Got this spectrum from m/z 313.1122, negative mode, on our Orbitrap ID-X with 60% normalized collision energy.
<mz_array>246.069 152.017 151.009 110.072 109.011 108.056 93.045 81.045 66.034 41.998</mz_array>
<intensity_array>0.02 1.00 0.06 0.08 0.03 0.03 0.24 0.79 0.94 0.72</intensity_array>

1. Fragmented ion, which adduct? [M-H]-
2. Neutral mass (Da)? 314.1201
3. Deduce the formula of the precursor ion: C16H17N4OS-
4. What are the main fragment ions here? 152.017 C7H6NOS-; 110.072 C5H8N3-; 108.056 C5H6N3-; 93.045 C5H5N2-; 81.045 C4H5N2-; 66.034 C4H4N-; 41.998 CNO-
5. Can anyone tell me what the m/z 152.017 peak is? C7H6NOS-
6. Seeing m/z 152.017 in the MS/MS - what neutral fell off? C9H11N3
7. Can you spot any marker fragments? 41.998 = cyanate
8. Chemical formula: C16H18N4OS
9. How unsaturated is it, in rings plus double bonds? 10
10. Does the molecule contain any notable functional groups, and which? amide, thiophene, imidazole
11. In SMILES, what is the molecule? O=C(CC(c1ccsc1)n1cccc1)NCCc1cnc[nH]1
